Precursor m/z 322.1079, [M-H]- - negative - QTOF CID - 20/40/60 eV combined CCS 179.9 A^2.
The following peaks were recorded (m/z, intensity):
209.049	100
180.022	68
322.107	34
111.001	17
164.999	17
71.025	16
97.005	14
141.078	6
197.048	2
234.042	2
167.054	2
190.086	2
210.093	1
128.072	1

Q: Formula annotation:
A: C14H18ClN5O2
Q: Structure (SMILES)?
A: CC(NC(=O)NCc1nc(N(C)C)no1)c1ccc(Cl)cc1
Q: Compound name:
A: 1-[(1R)-1-(4-chlorophenyl)ethyl]-3-{[3-(dimethylamino)-1,2,4-oxadiazol-5-yl]methyl}urea
